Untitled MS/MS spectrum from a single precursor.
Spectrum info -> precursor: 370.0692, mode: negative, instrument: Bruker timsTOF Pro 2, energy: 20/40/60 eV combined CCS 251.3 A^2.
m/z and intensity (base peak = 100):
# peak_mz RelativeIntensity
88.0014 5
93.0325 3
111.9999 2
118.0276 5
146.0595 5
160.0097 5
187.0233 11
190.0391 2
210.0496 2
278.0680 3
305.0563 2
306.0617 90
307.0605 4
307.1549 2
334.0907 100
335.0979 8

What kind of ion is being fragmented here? [M+Cl]-
Report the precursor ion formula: C15H12ClF3N5O-
Assignment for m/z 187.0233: C6H2F3N4-
What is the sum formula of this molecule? C15H12F3N5O
Hydrogen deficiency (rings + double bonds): 11
Translate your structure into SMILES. FC(F)(F)c1nnc2ccc(NC3CCOc4ccccc43)nn12
Compound: N-(3,4-dihydro-2H-1-benzopyran-4-yl)-3-(trifluoromethyl)-[1,2,4]triazolo[4,3-b]pyridazin-6-amine
